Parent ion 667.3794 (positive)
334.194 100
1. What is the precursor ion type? [2M+H]+
2. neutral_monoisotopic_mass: 333.1853
3. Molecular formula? C18H24FN3O2
4. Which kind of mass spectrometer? Bruker timsTOF Pro 2
5. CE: 20 eV
6. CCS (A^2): 271.9
